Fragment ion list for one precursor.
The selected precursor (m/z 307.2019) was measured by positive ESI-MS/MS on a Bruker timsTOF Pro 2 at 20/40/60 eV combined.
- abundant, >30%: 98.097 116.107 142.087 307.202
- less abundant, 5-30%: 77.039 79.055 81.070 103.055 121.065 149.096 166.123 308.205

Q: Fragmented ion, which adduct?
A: [M+H]+
Q: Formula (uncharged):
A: C17H26N2O3
Q: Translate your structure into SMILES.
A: CCOc1ccc(CCNC(=O)N2CC(O)CCC2C)cc1
